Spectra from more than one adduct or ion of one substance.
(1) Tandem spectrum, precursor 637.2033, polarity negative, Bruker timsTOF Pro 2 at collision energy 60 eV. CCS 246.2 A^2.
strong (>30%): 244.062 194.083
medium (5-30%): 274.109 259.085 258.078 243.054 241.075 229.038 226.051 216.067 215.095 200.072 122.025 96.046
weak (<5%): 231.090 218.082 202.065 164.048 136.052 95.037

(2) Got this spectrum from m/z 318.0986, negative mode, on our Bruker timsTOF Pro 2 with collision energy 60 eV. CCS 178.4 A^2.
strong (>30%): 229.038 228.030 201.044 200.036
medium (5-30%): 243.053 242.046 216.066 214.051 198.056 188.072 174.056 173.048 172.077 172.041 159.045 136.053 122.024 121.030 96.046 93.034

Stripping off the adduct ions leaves 319.1053 from 637.2033 as [2M-H]-, 319.1059 from 318.0986 as [M-H]-.
formula	C16H17NO6
fragments	from the [M-H]- precursor, 174.056 C10H8NO2-, 172.041 C10H6NO2-, 159.045 C10H7O2-, 96.046 C5H6NO-, 93.034 C6H5O-
smiles	c1(CNC(=O)c2cc(OC)c(OC)cc2C)ccc(C(=O)O)o1
